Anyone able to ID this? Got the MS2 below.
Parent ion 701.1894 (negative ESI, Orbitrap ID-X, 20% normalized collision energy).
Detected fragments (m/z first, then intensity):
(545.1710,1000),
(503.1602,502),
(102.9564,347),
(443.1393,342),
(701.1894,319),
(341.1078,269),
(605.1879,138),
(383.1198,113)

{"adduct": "[M+Cl]-", "formula": "C24H42O21", "smiles": "OCC1OC(OCC2OC(OCC3OC(OCC4OC(O)C(O)C(O)C4O)C(O)C(O)C3O)C(O)C(O)C2O)C(O)C(O)C1O", "name": "Isomaltotetraose", "reported_from": "Lentinula edodes"}
